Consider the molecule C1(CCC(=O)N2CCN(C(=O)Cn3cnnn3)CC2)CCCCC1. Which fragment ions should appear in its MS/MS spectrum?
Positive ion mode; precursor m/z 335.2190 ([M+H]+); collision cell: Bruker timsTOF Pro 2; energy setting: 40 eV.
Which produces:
Major [over 30%]	79.054 [C6H7+],85.076 [C4H9N2+],93.070 [C7H9+],99.092 [C5H11N2+],112.087,121.102 [C9H13+],141.114
Moderate [5 to 30%]	70.065 [C4H8N+],77.039 [C6H5+],83.060 [C4H7N2+],87.092 [C4H11N2+],95.086 [C7H11+],126.067,127.087 [C6H11N2O+],152.084,169.109
